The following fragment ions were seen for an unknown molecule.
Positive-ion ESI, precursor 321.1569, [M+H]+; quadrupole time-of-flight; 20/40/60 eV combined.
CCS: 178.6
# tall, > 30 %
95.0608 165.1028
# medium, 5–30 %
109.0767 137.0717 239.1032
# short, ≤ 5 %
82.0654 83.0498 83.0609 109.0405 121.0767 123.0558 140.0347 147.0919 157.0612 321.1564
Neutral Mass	320.1485
Formula	C15H20N4O4
Groups	amide, methoxy, pyrazole
Smiles	COCc1cc(C(=O)NC2CCCOC2c2cnn(C)c2)no1
